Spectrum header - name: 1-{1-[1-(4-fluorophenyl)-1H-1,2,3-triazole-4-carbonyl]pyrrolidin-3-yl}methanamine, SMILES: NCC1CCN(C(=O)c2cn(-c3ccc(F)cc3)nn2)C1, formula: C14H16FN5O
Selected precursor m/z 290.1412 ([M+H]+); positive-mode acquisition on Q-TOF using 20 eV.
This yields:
High: m/z 82.0654,162.0355,164.0512,193.0782,290.1426
Mid: m/z 84.0810,101.1077,127.0869,151.0869,165.0831,181.0778,217.1140,234.1402,262.1354
